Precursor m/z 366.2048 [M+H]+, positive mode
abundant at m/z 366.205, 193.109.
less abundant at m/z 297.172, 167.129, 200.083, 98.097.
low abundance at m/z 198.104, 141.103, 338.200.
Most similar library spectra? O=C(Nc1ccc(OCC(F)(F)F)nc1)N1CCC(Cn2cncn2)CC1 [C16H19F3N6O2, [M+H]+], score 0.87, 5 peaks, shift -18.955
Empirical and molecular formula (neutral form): C19H23N7O
Peak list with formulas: 297.172 C17H21N4O+, 193.109 C9H13N4O+, 167.129 C8H15N4+
Identity: N-(3-methyl-1-phenyl-1H-pyrazol-4-yl)-3-[(1H-1,2,3-triazol-1-yl)methyl]piperidine-1-carboxamide
Structure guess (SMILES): Cc1nn(-c2ccccc2)cc1NC(=O)N1CCCC(Cn2ccnn2)C1
Instrument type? Bruker timsTOF Pro 2
Collision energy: 20 eV
Collision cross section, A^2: 190.2
